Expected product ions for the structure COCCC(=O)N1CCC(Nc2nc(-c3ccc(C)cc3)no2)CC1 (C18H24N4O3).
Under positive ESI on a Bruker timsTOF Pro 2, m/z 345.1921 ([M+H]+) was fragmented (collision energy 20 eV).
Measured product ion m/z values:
345.193[24]
313.167[5]
259.156[4]
213.124[100]
181.098[31]
159.056[9]
133.077[64]
127.087[34]
